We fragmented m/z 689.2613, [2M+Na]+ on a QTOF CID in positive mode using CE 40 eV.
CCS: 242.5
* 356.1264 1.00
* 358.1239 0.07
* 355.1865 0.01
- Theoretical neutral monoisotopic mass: 333.1356
- So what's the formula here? C16H20ClN5O
